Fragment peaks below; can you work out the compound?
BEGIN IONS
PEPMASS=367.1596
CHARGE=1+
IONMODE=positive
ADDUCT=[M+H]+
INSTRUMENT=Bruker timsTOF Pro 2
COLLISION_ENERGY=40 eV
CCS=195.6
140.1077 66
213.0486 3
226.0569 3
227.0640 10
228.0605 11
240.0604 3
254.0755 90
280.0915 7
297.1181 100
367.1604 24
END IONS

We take [M+H]+, so the intact neutral weighs 367.1596 - 1.0073 = 366.1523 Da.
Formula: C20H22N4OS, +2.4 ppm, RDBE 12 (one of 82 candidates at 10 ppm).
Breaking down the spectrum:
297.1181 C16H17N4S+, loss of C4H6O
280.0915 C16H14N3S+, loss of C4H9NO
254.0755 C14H12N3S+, loss of C6H11NO
228.0605 C12H10N3S+, loss of C8H13NO
213.0486 C12H9N2S+, loss of C8H14N2O
140.1077 C8H14NO+, loss of C12H9N3S
What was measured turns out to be CC(C)C(=O)N1CCN(c2ncnc3sc(-c4ccccc4)cc23)CC1, i.e. C20H22N4OS.
